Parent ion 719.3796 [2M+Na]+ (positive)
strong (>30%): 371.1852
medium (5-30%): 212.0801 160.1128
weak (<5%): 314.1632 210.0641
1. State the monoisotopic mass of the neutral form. 348.1950
2. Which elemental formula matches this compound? C21H24N4O
3. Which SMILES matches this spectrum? Cc1ccn2cc(C(=O)N(C)Cc3ccccc3N3CCCC3)nc2c1
4. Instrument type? Bruker timsTOF Pro 2
5. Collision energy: 60 eV
6. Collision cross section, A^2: 280.7
